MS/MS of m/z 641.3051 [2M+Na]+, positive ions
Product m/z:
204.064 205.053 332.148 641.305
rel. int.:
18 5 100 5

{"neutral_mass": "309.1576", "formula": "C16H23NO5", "fragments": "332.148 C16H23NNaO5+; 204.064 C9H11NNaO3+", "smiles": "c1cc(OC)c(OC)c(C(=O)NC(C)(C)C(C)(C)C(=O)O)c1", "instrument": "Bruker timsTOF Pro 2", "collision_energy": "20/40/60 eV combined", "ccs": "244.2"}
